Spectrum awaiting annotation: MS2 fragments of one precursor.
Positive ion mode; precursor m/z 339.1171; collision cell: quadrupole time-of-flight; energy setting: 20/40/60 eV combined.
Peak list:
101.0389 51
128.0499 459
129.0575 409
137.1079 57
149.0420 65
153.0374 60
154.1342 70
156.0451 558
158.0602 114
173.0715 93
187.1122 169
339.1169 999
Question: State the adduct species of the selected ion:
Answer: [M+H]+
Question: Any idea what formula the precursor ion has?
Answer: C19H19N2O2S+
Question: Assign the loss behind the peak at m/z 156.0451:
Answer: C9H13NOS
Question: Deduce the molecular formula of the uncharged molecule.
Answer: C19H18N2O2S
Question: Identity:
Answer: N-({4-methyl-4H,6H,7H-thieno[3,2-c]pyran-4-yl}methyl)quinoline-3-carboxamide
Question: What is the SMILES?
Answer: CC1(CNC(=O)c2cnc3ccccc3c2)OCCc2sccc21
